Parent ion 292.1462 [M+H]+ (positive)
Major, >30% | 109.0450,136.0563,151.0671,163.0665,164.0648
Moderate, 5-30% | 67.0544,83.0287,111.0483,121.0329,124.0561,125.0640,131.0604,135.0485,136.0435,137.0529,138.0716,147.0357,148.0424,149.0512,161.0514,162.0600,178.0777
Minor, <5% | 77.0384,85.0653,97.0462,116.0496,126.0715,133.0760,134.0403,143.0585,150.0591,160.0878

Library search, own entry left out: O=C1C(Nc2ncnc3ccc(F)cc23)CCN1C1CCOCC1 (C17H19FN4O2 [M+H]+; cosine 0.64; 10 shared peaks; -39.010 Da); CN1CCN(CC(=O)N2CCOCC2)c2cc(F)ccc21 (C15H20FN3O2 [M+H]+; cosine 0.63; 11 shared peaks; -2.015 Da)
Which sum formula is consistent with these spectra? C15H18FN3O2
The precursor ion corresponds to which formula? C15H19FN3O2+
Ring/double-bond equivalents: 8
Groups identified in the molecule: aniline nitrogen; benzene ring; aryl fluoride
Tentative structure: n1c(CNc2cccc(F)c2C)noc1C1CCOCC1
MS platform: Bruker timsTOF Pro 2
Energy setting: 60 eV
CCS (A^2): 171.3
